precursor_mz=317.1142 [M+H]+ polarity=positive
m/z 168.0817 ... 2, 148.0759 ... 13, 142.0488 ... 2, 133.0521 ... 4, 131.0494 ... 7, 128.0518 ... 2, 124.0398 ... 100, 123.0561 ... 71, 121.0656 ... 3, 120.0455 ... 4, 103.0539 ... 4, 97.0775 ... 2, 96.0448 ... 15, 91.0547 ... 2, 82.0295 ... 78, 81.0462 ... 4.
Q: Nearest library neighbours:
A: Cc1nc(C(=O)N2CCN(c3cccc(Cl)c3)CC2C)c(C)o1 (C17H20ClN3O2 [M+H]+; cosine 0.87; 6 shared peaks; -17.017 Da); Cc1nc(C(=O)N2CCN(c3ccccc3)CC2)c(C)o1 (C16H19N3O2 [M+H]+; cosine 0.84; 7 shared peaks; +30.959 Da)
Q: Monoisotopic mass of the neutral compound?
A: 316.1059
Q: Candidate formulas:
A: C12H23F2O3PS (-1.4 ppm), C22H14F2 (+1.8 ppm), C15H21ClO5 (-2.6 ppm), C16H16N2O5 (+3.2 ppm), C19H21ClS (+5.3 ppm); 59 CHNOPSFCl formulas within 10 ppm
Q: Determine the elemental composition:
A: C16H16N2O5
Q: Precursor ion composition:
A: C16H17N2O5+
Q: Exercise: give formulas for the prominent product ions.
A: 148.0759 C9H10NO+, 124.0398 C6H6NO2+, 123.0561 C6H7N2O+, 96.0448 C5H6NO+, 82.0295 C4H4NO+
Q: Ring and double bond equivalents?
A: 10
Q: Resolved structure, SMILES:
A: Cc1nc(C(=O)N2CCOc3ccccc3C2C(=O)O)c(C)o1
Q: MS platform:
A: Bruker timsTOF Pro 2
Q: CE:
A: 60 eV
Q: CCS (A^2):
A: 241.3
